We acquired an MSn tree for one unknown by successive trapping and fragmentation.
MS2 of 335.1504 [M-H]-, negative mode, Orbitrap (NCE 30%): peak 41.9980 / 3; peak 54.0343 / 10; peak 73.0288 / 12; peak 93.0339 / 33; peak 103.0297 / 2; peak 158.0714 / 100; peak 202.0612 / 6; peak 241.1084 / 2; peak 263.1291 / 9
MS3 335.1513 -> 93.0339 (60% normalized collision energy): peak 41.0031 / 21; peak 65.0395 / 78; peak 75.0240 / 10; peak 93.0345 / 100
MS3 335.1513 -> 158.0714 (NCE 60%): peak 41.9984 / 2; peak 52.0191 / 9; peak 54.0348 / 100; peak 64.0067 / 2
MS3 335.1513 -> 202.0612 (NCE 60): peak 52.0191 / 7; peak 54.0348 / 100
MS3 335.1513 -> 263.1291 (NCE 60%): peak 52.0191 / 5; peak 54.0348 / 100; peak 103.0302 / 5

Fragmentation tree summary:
C19H19N4O2- -(C13H14N4O)-> C6H5O-
C19H19N4O2- -(C10H11NO2)-> C9H8N3-
C19H19N4O2- -(C3H4O2)-> C16H15N4-
Formula	C19H20N4O2
Smiles	c1ccc(OC(C)C(=O)NCc2cc(-c3ccncc3)nn2C)cc1
